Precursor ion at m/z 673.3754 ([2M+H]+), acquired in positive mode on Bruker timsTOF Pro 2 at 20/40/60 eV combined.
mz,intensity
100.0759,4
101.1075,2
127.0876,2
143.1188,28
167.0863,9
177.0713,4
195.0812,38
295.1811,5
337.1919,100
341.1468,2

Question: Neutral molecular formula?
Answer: C21H24N2O2
Question: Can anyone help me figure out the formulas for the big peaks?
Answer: 337.1919 C21H25N2O2+; 295.1811 C19H23N2O+; 195.0812 C14H11O+; 167.0863 C13H11+; 143.1188 C7H15N2O+
Question: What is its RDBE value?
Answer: 11
Question: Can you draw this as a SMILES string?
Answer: c1ccc2c(C3CC3C(=O)N3CCCN(C(C)=O)CC3)cccc2c1
